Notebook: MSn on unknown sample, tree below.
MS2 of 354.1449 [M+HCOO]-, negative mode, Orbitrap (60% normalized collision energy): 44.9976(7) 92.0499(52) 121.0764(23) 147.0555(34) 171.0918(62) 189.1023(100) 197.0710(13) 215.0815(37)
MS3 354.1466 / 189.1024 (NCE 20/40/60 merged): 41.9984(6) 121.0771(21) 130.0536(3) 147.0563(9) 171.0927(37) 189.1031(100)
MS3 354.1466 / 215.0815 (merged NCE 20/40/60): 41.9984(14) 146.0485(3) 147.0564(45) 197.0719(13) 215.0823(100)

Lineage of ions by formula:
C19H20N3O4-, minus C8H7NO3 gives C11H13N2O-
C19H20N3O4-, minus C7H9NO2 gives C12H11N2O2-
1. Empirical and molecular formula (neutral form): C18H19N3O2
2. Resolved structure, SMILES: Cc1c(NC(=O)Nc2ccccc2)cccc1NC(=O)C1CC1
